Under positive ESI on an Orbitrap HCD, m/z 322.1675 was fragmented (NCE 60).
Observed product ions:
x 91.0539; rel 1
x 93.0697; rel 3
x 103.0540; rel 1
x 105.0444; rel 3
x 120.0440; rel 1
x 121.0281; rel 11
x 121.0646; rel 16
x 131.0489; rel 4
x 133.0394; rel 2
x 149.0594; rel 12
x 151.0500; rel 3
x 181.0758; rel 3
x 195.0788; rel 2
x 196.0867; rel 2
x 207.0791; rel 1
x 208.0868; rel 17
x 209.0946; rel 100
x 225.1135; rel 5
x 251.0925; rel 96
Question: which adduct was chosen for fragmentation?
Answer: [M+H]+
Question: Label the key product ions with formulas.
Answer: 149.0594 C7H7N3O+
Question: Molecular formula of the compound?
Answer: C18H19N5O
Question: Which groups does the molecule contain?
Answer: urea; benzene ring; pyridine; imidazole
Question: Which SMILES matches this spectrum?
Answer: O=C(NCc1ccc(-n2cnc3ccccc32)nc1)NC1CCC1
